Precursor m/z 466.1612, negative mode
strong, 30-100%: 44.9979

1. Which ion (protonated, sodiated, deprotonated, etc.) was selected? [M+HCOO]-
2. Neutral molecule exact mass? 421.1629
3. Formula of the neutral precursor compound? C18H24ClN7O3
4. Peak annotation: 44.9979 CHO2-
5. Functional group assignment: ester, tertiary amine, urea, benzene ring, piperazine, aryl chloride
6. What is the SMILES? CCOC(=O)CCNC(=O)N1CCN(Cc2nnnn2-c2ccc(Cl)cc2)CC1
7. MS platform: Orbitrap ID-X
8. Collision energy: NCE 60%
